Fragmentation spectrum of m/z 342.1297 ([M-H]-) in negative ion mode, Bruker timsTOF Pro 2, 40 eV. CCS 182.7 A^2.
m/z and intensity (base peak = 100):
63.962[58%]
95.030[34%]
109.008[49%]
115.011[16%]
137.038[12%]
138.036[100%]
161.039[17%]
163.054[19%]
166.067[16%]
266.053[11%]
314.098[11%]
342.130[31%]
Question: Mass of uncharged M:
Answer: 343.1366
Question: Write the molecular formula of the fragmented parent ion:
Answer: C15H21FN3O3S-
Question: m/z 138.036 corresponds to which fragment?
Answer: C7H5FNO-
Question: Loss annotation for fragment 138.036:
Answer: C8H16N2O2S
Question: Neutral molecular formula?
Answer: C15H22FN3O3S
Question: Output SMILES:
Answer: CCN(C)S(=O)(=O)NC1CCN(C(=O)c2ccccc2F)CC1
